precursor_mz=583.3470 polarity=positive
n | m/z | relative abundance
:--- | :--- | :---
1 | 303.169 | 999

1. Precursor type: [2M+Na]+
2. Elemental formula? C15H24N2O3
3. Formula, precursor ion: C30H48N4NaO6+
4. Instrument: Bruker timsTOF Pro 2
5. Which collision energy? 40 eV
6. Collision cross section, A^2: 240.1
